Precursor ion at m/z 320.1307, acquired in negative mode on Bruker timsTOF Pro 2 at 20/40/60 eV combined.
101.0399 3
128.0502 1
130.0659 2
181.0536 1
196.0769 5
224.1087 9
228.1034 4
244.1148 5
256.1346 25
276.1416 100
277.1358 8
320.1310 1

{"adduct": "[M-H]-", "neutral_mass": "321.1376", "formula": "C17H20FNO4", "fragments": "276.1416 C16H19FNO2-; 256.1346 C16H18NO2-; 244.1148 C15H15FNO-; 228.1034 C14H14NO2-; 224.1087 C12H15FNO2-", "smiles": "COC1(CC(=O)N2CCc3cc(F)c(C(=O)O)cc3C2)CCC1"}
